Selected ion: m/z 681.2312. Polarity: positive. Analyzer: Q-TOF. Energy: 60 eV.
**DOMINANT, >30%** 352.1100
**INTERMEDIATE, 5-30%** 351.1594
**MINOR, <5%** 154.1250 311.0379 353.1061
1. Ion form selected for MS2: [2M+Na]+
2. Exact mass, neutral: 329.1198
3. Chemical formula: C17H19N3O2S
4. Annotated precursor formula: C34H38N6NaO4S2+
5. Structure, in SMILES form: O=C(c1cc(-c2ccccc2)[nH]n1)N1CCC2CCC(C1)S2=O
